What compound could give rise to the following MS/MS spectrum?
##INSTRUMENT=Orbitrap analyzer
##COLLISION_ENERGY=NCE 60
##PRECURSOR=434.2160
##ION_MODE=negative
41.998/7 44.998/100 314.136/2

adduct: [M+HCOO]-
neutral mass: 389.2175
precursor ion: C19H28N7O5-
diagnostic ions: 41.998 = cyanate
formula: C18H27N7O3
groups: amide; carbamate; pyrrolidine
smiles: CC(NC(=O)OC(C)(C)C)C(=O)NCc1nnc2ccc(N3CCCC3)nn12
